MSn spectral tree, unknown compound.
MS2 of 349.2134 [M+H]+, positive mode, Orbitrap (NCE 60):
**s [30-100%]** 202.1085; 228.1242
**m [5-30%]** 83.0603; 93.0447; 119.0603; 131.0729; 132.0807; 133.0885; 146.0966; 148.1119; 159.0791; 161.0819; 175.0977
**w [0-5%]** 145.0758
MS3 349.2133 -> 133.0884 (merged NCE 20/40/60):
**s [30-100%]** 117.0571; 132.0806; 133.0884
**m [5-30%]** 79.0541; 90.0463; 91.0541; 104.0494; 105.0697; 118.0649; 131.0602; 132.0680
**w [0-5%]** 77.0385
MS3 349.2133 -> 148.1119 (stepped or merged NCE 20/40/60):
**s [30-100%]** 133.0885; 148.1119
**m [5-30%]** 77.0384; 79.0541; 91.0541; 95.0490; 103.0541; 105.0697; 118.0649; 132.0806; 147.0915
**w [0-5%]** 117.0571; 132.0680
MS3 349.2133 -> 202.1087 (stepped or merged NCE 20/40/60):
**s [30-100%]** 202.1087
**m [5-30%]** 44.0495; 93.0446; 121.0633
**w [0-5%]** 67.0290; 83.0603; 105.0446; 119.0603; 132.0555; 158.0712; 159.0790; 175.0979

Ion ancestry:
C20H25N6+ -(C11H14N5)-> C9H11N+
C20H25N6+ -(C10H11N5)-> C10H14N+
C20H25N6+ -(C10H13N)-> C10H12N5+
MolecularFormula: C20H24N6
Structural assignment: Cc1cnn(-c2cc(N3CCN(c4cccc(C)c4C)CC3)ncn2)c1
